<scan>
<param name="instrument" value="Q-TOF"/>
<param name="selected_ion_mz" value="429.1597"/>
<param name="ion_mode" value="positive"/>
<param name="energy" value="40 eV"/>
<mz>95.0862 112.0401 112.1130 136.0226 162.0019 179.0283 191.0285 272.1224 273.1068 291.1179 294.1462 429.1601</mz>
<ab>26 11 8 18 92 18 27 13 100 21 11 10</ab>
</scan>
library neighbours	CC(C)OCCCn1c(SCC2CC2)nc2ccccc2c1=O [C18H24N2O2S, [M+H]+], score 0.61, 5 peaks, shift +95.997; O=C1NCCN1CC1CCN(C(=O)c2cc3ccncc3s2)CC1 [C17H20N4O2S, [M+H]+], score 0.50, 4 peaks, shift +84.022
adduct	[M+H]+
candidate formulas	C15H29ClF4N2O3S (+0.2 ppm), C21H24N4O4S (+1.4 ppm), C18H31ClFO6P (-1.5 ppm), C19H26F2N4OS2 (+1.9 ppm), C14H21FN10O3S (+5.0 ppm); 202 CHNOPSFCl formulas within 10 ppm
formula	C21H24N4O4S
rdbe	12
smiles	c1cccc2sc(C(=O)N3CCCCCC(NC(=O)CN4C(=O)CCC4=O)C3)nc12
